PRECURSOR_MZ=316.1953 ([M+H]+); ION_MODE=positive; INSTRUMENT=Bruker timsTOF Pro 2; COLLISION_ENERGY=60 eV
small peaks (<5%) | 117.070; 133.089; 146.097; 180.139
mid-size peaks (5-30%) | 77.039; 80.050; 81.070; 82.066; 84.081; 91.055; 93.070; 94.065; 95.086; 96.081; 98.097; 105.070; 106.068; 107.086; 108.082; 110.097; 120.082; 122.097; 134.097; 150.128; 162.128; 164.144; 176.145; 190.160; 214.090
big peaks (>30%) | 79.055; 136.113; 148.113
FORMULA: C16H29NO3S
SMILES: CCS(=O)(=O)CCN1CC(C)(C)OC2(CC3CCC2C3)C1
